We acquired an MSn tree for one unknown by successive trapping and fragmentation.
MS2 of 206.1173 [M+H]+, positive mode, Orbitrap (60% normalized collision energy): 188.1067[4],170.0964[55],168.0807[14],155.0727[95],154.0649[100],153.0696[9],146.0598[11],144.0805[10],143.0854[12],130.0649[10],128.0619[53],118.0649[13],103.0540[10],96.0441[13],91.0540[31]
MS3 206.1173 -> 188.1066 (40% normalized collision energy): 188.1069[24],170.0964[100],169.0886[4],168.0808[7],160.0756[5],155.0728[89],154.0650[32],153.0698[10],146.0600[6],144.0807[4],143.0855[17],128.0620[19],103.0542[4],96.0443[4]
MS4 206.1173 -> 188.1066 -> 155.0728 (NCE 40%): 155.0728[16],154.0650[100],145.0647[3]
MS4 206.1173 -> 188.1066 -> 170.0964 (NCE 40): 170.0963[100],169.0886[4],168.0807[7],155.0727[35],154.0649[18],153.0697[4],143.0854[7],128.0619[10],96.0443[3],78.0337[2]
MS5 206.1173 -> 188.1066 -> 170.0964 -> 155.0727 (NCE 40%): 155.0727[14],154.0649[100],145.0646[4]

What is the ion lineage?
C12H16NO2+ -(H2O)-> C12H14NO+ -(CH5O)-> C11H9N+
C12H16NO2+ -(H2O)-> C12H14NO+ -(H2O)-> C12H12N+ -(CH3)-> C11H9N+
Best-fit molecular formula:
C12H15NO2
Deduced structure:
Cc1ccc(N2CCCC2)c(C(=O)O)c1
